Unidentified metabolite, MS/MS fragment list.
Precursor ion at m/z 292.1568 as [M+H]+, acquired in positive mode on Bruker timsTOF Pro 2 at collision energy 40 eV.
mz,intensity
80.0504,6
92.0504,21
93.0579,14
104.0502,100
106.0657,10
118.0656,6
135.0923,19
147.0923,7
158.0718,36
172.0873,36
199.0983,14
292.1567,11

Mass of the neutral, [M+H]+ basis: 292.1568 - 1.0073 = 291.1495 Da
We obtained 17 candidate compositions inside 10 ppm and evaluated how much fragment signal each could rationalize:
C14H18FN5O -0.1 ppm, 100%
C16H22ClN3 -2.4 ppm, 95%
C17H17N5 +3.9 ppm, 100%
C14H21N5S -7.7 ppm, 100%
C16H21NO4 +8.5 ppm, 64%
Fragment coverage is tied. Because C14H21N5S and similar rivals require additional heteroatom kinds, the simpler C17H17N5 is chosen (+3.9 ppm; RDBE 12).
Going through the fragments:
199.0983 C11H11N4+, loss of C6H7N
172.0873 C10H10N3+, loss of C7H8N2
158.0718 C9H8N3+, loss of C8H10N2
135.0923 C8H11N2+, loss of C9H7N3
104.0502 C7H6N+, loss of C10H12N4
93.0579 C6H7N+, loss of C11H11N4
92.0504 C6H6N+, loss of C11H12N4
Product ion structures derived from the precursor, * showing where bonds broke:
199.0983 *N1CCn2c(nnc2-c2ccccc2)C1
93.0579 *Cc1ccncc1
92.0504 *Cc1ccncc1
Verdict: c1ccc(-c2nnc3n2CCN(Cc2ccncc2)C3)cc1 (formula C17H17N5).
